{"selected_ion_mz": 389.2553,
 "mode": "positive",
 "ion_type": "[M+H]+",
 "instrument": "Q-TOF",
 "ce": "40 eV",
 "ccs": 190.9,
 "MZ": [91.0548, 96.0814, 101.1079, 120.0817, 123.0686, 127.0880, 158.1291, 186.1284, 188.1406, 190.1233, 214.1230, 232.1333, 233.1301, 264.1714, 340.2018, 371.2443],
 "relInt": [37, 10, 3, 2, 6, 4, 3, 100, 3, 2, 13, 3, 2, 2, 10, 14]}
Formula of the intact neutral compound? C21H32N4O3. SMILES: CNC(=O)NC1CCN(C(=O)CC2(O)CCCN(Cc3ccccc3)C2)CC1.
